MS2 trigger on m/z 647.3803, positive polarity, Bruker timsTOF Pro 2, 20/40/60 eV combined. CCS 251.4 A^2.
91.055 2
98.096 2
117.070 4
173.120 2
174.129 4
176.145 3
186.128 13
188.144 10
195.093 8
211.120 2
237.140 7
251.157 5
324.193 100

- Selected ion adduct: [2M+H]+
- How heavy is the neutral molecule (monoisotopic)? 323.1858
- What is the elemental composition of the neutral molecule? C17H21N7
- Substructure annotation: tertiary amine, benzene ring, piperidine
- Identify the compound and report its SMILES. CN1CCCC(CNc2ccc3nnnn3n2)C1c1ccccc1
